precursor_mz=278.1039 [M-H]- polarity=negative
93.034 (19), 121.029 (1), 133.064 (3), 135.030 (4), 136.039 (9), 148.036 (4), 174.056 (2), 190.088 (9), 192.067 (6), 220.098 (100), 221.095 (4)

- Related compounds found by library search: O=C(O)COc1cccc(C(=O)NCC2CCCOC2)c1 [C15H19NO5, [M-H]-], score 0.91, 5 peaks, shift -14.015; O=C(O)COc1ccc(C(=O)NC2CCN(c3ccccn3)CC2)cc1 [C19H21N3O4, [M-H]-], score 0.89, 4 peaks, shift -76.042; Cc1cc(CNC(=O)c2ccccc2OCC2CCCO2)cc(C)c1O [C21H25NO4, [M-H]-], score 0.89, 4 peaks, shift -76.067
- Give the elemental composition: C14H17NO5
- Which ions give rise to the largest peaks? 220.098 C12H14NO3-, 192.067 C10H10NO3-, 190.088 C11H12NO2-, 136.039 C7H6NO2-, 93.034 C6H5O-
- Structure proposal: CC1(NC(=O)c2cccc(OCC(=O)O)c2)CCOC1
- MS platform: Bruker timsTOF Pro 2
- Which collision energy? 40 eV
- Collision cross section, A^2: 173.1
